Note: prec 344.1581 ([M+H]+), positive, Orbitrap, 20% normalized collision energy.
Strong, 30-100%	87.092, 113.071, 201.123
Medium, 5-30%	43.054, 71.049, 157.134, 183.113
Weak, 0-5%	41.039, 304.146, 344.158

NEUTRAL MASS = 343.1508
PRECURSOR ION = C16H21F3N3O2+
FRAGMENTS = 157.134 C8H17N2O+, 113.071 C5H9N2O+, 87.092 C4H11N2+, 71.049 C4H7O+, 43.054 C3H7+
FORMULA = C16H20F3N3O2
RDBE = 7
GROUPS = amide, urea, benzene ring, piperazine, trifluoromethyl
SMILES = C1CN(C(=O)C(C)C)CCN1C(=O)Nc1ccccc1C(F)(F)F
